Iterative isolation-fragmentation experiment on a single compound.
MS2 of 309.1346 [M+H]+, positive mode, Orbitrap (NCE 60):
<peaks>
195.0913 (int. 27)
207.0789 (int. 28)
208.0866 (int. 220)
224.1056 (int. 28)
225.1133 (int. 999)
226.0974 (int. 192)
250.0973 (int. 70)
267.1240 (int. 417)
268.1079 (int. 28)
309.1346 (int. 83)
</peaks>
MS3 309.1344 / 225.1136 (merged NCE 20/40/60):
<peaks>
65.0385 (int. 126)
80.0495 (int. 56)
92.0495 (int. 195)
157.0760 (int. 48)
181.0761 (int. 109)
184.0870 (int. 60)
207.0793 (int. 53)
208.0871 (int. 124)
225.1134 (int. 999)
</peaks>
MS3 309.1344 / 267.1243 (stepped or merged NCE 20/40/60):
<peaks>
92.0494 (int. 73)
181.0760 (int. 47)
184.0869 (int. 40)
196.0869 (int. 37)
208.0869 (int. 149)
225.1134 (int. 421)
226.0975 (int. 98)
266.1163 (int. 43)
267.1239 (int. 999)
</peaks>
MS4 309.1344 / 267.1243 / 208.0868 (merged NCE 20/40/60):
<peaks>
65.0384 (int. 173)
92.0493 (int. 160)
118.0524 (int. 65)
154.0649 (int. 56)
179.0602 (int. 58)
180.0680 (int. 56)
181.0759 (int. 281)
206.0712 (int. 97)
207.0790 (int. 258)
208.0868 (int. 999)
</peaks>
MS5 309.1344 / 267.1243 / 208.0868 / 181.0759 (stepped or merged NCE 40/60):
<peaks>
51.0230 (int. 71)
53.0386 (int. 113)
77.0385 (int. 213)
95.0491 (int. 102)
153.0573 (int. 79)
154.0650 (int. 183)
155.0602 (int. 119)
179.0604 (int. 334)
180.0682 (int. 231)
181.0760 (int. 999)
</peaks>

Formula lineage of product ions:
C17H17N4O2+, minus C4H4O2 gives C13H13N4+
C17H17N4O2+, minus C2H2O gives C15H15N4O+, minus C2H5NO gives C13H10N3+, minus CHN gives C12H9N2+
1. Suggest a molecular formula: C17H16N4O2
2. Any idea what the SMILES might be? CC(=O)Nc1cc(NC(C)=O)cc(-c2nc3ccccc3[nH]2)c1
